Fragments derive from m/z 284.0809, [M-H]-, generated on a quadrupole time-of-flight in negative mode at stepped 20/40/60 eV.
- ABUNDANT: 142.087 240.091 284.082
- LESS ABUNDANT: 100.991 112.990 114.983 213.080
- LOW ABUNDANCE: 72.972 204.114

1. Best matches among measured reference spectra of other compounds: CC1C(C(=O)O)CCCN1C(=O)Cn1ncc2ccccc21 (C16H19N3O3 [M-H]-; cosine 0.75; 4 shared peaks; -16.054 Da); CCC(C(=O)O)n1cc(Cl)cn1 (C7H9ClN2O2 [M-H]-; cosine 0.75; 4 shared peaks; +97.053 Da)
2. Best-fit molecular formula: C12H16ClN3O3
3. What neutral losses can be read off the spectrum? CO2 (carbon dioxide) to 240.091
4. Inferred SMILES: CC1(C)CCN(C(=O)Cn2cc(Cl)cn2)C1C(=O)O
